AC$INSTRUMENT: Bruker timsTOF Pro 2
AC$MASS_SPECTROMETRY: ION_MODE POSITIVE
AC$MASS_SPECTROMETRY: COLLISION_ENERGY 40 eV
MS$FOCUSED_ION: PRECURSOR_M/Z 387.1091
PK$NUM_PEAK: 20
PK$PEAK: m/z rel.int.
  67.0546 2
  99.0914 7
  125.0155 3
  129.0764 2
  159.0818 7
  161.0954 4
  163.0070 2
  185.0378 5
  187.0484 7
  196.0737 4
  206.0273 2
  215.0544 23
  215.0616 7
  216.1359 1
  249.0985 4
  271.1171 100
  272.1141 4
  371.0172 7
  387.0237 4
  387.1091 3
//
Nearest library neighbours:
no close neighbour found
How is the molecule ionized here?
[M+Na]+
Give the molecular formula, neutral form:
C16H20N4O4S
Mass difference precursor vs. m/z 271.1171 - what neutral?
C4H4O2S
Translate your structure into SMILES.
Cc1nc(SC2CCOC2=O)c2c(=O)n(C)c(=O)n(CC(C)C)c2n1
